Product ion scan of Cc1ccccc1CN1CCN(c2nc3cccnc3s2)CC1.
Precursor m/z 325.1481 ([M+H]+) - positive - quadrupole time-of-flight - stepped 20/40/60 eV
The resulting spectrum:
high [> 30 %]: 105.0704 [C8H9+]
mid [5–30 %]: 325.1484 [C18H21N4S+] 77.0392 [C6H5+] 79.0548 [C6H7+] 103.0547 [C8H7+]
low [≤ 5 %]: 219.0703 [C10H11N4S+]
